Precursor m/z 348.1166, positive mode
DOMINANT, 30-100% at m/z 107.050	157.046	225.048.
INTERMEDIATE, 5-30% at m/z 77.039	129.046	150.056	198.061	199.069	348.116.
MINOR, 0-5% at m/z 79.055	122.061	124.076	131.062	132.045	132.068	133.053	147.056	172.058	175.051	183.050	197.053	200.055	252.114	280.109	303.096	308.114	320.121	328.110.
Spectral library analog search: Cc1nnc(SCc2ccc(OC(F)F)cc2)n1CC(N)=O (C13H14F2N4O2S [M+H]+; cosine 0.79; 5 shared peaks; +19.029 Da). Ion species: [M+H]+. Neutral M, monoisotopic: 347.1081. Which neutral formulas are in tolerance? C17H15F2N3O3 (+3.4 ppm), C18H22NO2PS (-4.5 ppm), C17H21N3OS2 (-9.5 ppm); 81 CHNOPSFCl formulas within 10 ppm. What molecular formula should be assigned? C17H15F2N3O3. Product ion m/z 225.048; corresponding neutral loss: C7H9NO. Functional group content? benzene ring. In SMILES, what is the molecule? FC(F)Oc1ccc(Cc2noc(-c3noc4c3CCCC4)n2)cc1. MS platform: Bruker timsTOF Pro 2. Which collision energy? stepped 20/40/60 eV. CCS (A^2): 182.1.
